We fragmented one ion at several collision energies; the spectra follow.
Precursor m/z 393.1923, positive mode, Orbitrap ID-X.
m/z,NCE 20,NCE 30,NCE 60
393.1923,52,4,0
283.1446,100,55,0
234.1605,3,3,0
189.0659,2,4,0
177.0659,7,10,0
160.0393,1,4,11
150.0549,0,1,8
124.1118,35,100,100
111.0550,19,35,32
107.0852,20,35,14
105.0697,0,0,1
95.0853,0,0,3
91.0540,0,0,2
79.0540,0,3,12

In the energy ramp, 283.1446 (C17H19N2O2+) starts as the base peak and 124.1118 (C8H14N+) ends as it.
1. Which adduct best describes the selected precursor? [M+H]+
2. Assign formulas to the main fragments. 283.1446 C17H19N2O2+, 177.0659 C9H9N2O2+, 160.0393 C9H6NO2+, 124.1118 C8H14N+, 111.0550 C5H7N2O+, 107.0852 C8H11+, 79.0540 C6H7+
3. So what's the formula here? C22H24N4O3
4. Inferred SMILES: Cc1cnc(OCC23CCCC2CN(C(=O)Cc2noc4ccccc24)C3)nc1
